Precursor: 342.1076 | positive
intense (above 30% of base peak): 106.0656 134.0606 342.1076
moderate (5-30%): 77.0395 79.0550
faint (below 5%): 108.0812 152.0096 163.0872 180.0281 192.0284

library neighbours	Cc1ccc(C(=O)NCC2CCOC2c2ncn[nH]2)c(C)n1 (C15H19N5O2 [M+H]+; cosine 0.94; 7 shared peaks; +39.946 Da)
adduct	[M+H]+
neutral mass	341.0998
candidate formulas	C18H16FN3OS (+1.5 ppm), C10H20N3O8P (+4.5 ppm), C23H16ClN (+9.4 ppm); 78 CHNOPSFCl formulas within 10 ppm
formula	C18H16FN3OS
fragments	163.0872 C9H11N2O+, 134.0606 C8H8NO+, 106.0656 C7H8N+
smiles	Cc1ccc(C(=O)NCc2nc(-c3ccccc3F)cs2)c(C)n1
instrument	Bruker timsTOF Pro 2
collision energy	20/40/60 eV combined
ccs	182.1
